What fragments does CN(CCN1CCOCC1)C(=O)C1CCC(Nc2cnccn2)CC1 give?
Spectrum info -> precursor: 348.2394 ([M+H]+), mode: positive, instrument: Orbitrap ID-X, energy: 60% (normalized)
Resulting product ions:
166.1228	100	C10H16NO+
114.0913	85	C6H12NO+
125.0835	25	C7H11NO+
124.0757	23	C7H10NO+
138.0914	18	C8H12NO+
58.0651	16	C3H8N+
81.0698	14	C6H9+
86.0963	9	C5H12N+
110.0600	8	C6H8NO+
109.0648	7	C7H9O+
112.0757	4	C6H10NO+
86.0600	3	C4H8NO+
186.1029	3	C11H12N3+
151.0992	3	C9H13NO+
79.0542	3	C6H7+
56.0495	3	C3H6N+
